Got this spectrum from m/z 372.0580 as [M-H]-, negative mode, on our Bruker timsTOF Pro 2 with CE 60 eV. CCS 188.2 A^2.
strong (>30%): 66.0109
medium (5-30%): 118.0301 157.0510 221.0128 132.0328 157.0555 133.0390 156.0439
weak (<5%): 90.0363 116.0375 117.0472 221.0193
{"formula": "C16H12FN5O3S", "smiles": "O=C(NCc1ccc(F)cc1)c1nc2n(n1)-c1ccccc1S(=O)(=O)N2"}
